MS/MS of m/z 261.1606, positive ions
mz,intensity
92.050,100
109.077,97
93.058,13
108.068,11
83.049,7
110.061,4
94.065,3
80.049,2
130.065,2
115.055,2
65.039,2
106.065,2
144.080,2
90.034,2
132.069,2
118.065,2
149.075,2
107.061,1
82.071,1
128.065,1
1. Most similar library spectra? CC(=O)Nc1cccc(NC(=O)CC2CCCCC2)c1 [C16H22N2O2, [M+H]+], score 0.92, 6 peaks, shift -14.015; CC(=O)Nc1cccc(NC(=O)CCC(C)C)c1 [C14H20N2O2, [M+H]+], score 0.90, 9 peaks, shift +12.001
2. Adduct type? [M+H]+
3. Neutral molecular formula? C15H20N2O2
4. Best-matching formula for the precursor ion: C15H21N2O2+
5. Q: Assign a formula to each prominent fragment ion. 109.077 C6H9N2+; 108.068 C6H8N2+; 93.058 C6H7N+; 92.050 C6H6N+; 83.049 C5H7O+
6. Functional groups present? amide; benzene ring
7. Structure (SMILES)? CC(C)C(=O)Nc1cccc(NC(=O)C2CC2C)c1
8. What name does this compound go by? 2-methyl-N-[3-(2-methylpropanamido)phenyl]cyclopropane-1-carboxamide
9. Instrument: Bruker timsTOF Pro 2
10. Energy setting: 60 eV
